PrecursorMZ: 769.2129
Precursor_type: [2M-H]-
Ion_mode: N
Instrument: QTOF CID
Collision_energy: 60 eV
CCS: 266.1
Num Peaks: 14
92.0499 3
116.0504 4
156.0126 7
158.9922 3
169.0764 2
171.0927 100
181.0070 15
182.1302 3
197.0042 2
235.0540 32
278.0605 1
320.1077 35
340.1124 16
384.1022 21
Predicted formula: C16H20FN3O5S. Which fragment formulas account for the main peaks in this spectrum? 320.1077 C15H18N3O3S-; 182.1302 C9H16N3O-. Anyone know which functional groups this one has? carboxylic acid, sulfonamide, urea, benzene ring, piperidine, aryl fluoride. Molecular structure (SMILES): C1CN(S(=O)(=O)c2ccc(C(=O)O)cc2F)CC2NC(=O)N(C(C)C)C12.
